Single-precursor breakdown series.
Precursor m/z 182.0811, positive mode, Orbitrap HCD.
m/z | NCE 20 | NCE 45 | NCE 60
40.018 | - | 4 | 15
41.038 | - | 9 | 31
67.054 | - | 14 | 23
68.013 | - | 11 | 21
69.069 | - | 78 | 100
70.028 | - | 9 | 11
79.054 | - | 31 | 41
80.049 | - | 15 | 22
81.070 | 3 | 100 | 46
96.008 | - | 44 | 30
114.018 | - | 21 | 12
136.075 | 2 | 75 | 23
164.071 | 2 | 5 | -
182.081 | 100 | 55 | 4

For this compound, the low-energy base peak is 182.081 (C9H12NO3+) and the high-energy base peak is 69.069 (C5H9+).
- Which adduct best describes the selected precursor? [M+H]+
- Assign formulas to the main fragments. 136.075 C8H10NO+, 114.018 C4H4NO3+, 96.008 C4H2NO2+, 80.049 C5H6N+, 70.028 C3H4NO+, 69.069 C5H9+, 68.013 C3H2NO+, 67.054 C5H7+
- Formula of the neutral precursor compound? C9H11NO3
- Elucidated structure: O=C(O)c1coc(C2CCCC2)n1
